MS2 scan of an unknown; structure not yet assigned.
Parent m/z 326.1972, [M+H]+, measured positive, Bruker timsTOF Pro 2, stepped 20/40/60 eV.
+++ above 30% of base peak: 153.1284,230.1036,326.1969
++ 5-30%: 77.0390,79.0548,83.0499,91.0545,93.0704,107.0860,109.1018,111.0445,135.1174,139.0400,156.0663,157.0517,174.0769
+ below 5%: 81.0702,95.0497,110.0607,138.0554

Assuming [M+H]+, subtracting the adduct gives 326.1972 - 1.0073 = 325.1899 Da for the neutral.
19 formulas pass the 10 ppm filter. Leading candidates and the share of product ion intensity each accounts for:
C18H23N5O -1.0 ppm, 78%
C17H27NO5 +3.1 ppm, 95%
C15H24FN5O2 -4.6 ppm, 61%
Chosen: C17H27NO5. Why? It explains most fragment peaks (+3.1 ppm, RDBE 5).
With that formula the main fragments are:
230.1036 C10H16NO5+, loss of C7H12
174.0769 C7H12NO4+, loss of C10H16O
153.1284 C10H17O+, loss of C7H11NO4
135.1174 C10H15+, loss of C7H13NO5
93.0704 C7H9+, loss of C10H19NO5
For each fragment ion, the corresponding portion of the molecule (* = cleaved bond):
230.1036 *OCCC(*)NC(=O)C1=CC(O)C(O)C(O)C1
174.0769 *NC(=O)C1=CC(O)C(O)C(O)C1
153.1284 *C1CCOC2(CCCCC2)C1
93.0704 *CC1(*)CCCCC1
With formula C17H27NO5, the structure that explains the spectrum is O=C(NC1CCOC2(CCCCC2)C1)C1=CC(O)C(O)C(O)C1.
